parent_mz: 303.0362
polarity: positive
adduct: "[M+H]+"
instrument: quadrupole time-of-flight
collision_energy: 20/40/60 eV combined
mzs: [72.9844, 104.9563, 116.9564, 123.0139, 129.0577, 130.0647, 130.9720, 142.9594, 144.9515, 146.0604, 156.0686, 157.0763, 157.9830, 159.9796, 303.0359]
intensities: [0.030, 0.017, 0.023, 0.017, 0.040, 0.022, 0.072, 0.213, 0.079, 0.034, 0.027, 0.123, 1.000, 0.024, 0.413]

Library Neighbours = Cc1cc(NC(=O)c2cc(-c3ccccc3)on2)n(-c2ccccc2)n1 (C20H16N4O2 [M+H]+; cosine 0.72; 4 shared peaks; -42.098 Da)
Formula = C15H11ClN2OS
Fragments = 157.9830 C6H5ClNS+, 157.0763 C10H9N2+, 142.9594 C5H2ClNS+
Smiles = CN(C(=O)c1ccc(Cl)s1)c1cccc2ncccc12
